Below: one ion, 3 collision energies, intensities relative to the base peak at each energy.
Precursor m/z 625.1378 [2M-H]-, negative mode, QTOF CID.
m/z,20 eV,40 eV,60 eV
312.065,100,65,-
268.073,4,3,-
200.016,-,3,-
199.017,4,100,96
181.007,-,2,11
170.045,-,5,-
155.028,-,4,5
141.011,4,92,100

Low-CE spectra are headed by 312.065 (C14H15ClNO5-); high-CE spectra are headed by 141.011 (C7H6ClO-).
Fragments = 312.065 C14H15ClNO5-; 181.007 C9H6ClO2-; 141.011 C7H6ClO-
Formula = C14H16ClNO5
Smiles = Cc1cc(OCC(=O)N2CCOCC2C(=O)O)ccc1Cl
